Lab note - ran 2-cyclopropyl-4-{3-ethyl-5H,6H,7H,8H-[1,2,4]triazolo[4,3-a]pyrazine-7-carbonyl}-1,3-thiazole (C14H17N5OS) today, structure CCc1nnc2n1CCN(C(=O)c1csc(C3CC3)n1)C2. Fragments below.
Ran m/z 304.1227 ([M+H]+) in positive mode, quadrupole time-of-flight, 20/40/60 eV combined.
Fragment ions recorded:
152.0171  100
304.1233  88
124.0219  20
97.0106  16
80.0496  6
154.0139  5
152.1062  3
195.0589  3
